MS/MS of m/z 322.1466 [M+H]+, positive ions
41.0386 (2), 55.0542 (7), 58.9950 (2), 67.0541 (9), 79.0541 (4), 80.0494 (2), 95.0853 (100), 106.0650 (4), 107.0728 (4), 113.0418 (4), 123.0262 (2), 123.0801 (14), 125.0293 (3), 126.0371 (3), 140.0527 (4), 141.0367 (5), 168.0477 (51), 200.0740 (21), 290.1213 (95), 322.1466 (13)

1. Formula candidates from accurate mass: C17H23NO3S (-1.7 ppm), C14H21F2NO5 (+1.7 ppm), C17H21ClFN3 (-4.6 ppm); 16 CHNOPSFCl formulas within 5 ppm
2. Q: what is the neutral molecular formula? C17H23NO3S
3. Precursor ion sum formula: C17H24NO3S+
4. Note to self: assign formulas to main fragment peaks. 290.1213 C16H20NO2S+; 200.0740 C9H14NO2S+; 168.0477 C8H10NOS+; 141.0367 C7H9OS+; 123.0801 C8H11O+; 95.0853 C7H11+; 67.0541 C5H7+; 55.0542 C4H7+
5. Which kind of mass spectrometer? Orbitrap ID-X, MSn scans merged into one pseudo-MS2
6. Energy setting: stepped or merged NCE 15/20/40/60
